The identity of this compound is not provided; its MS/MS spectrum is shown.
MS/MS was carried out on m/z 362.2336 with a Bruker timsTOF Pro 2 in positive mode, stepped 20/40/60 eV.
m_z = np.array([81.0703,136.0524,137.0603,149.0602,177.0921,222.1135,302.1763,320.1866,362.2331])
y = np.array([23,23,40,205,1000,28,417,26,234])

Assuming [M+H]+, subtracting the adduct gives 362.2336 - 1.0073 = 361.2263 Da for the neutral.
There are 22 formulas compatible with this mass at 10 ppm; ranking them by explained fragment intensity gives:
C21H31NO4 +2.8 ppm, 100%
C14H31N7O2S +0.9 ppm, 88%
C12H30F3N7S +7.7 ppm, 84%
C18H33ClFN3O -9.1 ppm, 73%
Fragment-based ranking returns C21H31NO4; error = +2.8 ppm, RDBE = 7.
Going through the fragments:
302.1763 C18H24NO3+, loss of C3H8O
177.0921 C11H13O2+, loss of C10H19NO2
149.0602 C9H9O2+, loss of C12H23NO2
137.0603 C8H9O2+, loss of C13H23NO2
These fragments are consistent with 2-(2,3-dihydro-1,4-benzodioxin-6-yl)-2-methyl-N-[4-(propan-2-yloxy)cyclohexyl]propanamide, C21H31NO4 (CC(C)OC1CCC(NC(=O)C(C)(C)c2ccc3c(c2)OCCO3)CC1).
